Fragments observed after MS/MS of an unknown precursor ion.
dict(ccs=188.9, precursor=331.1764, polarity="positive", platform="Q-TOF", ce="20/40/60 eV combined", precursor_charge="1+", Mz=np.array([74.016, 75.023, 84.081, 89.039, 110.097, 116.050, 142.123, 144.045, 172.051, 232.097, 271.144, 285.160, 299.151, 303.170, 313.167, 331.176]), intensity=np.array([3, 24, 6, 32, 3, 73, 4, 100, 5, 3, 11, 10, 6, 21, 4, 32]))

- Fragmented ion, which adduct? [M+H]+
- Formula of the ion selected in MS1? C17H23N4O3+
- Base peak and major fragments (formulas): 313.167 C17H21N4O2+; 299.151 C16H19N4O2+; 172.051 C9H6N3O+; 144.045 C9H6NO+; 116.050 C8H6N+; 89.039 C7H5+; 84.081 C5H10N+; 75.023 C6H3+
- Give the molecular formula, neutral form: C17H22N4O3
- Structural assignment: C1(C)(C)CN(C(=O)c2cccc(-n3ccnn3)c2)CC(COC)O1
